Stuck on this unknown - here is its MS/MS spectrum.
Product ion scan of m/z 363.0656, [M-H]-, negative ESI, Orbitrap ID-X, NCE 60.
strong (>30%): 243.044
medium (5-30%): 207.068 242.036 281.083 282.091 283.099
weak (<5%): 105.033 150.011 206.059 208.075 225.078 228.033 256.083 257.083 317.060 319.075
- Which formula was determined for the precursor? C19H12ClN4O2-
- Note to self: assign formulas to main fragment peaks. 319.075 C18H12ClN4-, 283.099 C18H11N4-, 282.091 C18H10N4-, 281.083 C18H9N4-, 243.044 C12H8ClN4-, 225.078 C12H9N4O-, 207.068 C12H7N4-
- Anyone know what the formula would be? C19H13ClN4O2
- Predicted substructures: carboxylic acid, aniline nitrogen, benzene ring, imidazole, aryl chloride
- Can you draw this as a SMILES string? O=C(O)c1cccc(Nc2c(-c3cccc(Cl)c3)nc3cnccn23)c1
